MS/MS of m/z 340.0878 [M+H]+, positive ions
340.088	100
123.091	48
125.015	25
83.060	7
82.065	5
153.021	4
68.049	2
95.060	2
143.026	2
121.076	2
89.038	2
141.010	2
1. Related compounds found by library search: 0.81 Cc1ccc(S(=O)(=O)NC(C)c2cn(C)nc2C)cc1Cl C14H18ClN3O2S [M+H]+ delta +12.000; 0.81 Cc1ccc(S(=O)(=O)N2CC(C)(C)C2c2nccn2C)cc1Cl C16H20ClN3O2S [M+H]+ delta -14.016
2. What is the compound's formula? C15H18ClN3O2S
3. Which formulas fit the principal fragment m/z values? 125.015 C7H6Cl+; 123.091 C7H11N2+; 83.060 C4H7N2+
4. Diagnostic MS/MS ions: 125.015 = chlorobenzyl
5. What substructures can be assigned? sulfonamide; benzene ring; imidazole; aryl chloride
6. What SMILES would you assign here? Cc1c(Cl)cccc1S(=O)(=O)N1CC(Cn2ccnc2C)C1
7. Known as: 1-{[1-(3-chloro-2-methylbenzenesulfonyl)azetidin-3-yl]methyl}-2-methyl-1H-imidazole
8. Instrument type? Orbitrap ID-X
9. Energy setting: stepped or merged NCE 15/20/45/60
